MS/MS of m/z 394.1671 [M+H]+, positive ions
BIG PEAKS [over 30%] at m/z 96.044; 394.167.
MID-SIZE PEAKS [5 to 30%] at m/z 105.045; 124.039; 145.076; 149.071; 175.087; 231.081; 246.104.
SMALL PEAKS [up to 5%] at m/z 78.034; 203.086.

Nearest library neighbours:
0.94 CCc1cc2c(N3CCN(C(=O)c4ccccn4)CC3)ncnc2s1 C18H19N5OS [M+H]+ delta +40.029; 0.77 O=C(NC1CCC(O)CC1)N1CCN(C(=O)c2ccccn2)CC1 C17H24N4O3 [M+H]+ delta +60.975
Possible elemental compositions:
C21H20FN5O2 (-0.7 ppm), C18H26F3NO3S (+3.2 ppm), C12H28FN3O8S (+4.3 ppm), C19H25FN3O3P (-4.9 ppm); 52 CHNOPSFCl formulas within 5 ppm
Give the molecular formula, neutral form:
C21H20FN5O2
What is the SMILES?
COc1ccc(-c2ncnc(N3CCN(C(=O)c4ccccn4)CC3)c2F)cc1
MS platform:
Orbitrap ID-X
Energy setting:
merged NCE 20/45/60
